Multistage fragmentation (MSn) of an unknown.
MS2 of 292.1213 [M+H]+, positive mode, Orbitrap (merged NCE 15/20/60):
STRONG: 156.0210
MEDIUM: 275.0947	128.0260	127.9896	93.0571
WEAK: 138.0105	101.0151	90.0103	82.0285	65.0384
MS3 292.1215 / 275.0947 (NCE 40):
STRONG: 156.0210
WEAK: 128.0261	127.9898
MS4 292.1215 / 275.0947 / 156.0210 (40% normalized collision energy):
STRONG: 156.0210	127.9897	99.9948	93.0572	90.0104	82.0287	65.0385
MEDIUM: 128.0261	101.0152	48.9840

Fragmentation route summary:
C15H19ClN3O+, minus H3N gives C15H16ClN2O+, minus C8H9N gives C7H7ClNO+
Question: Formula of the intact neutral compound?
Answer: C15H18ClN3O
Question: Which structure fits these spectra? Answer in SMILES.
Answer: CCn1cc(Cl)cc1C(=O)NCC(N)c1ccccc1
